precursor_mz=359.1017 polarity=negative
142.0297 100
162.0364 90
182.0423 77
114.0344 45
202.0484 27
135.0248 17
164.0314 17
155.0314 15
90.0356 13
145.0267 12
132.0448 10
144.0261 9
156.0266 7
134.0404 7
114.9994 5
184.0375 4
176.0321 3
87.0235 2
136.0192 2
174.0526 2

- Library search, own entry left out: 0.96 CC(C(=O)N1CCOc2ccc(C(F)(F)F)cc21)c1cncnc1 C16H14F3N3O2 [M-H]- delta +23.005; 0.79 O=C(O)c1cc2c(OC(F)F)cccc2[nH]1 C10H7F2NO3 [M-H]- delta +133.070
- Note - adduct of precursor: [M-H]-
- Best-fit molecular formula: C19H15F3N2O2
- Anyone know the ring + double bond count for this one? 12
- Top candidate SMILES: C(=O)(Cc1c[nH]c2ccccc12)N1CCOc2ccc(C(F)(F)F)cc21
- MS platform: Bruker timsTOF Pro 2
- Which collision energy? 60 eV
- CCS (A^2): 177.4
